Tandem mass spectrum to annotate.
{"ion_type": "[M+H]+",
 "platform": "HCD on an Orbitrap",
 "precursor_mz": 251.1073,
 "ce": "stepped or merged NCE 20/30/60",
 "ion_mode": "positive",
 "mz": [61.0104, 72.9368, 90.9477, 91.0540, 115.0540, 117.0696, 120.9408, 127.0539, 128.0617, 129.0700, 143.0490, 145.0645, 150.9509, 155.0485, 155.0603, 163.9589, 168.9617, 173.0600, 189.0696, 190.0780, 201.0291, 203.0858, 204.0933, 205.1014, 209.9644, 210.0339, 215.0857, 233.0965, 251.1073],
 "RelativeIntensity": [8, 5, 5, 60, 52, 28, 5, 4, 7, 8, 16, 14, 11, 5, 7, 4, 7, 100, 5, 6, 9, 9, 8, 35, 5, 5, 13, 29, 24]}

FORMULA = C17H14O2
NP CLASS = Shikimates and Phenylpropanoids > Diazotetronic acids and derivatives > Pulvinones
SMILES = O=C1OCC(c2ccccc2)=C1Cc1ccccc1
NAME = Ralfuranone L
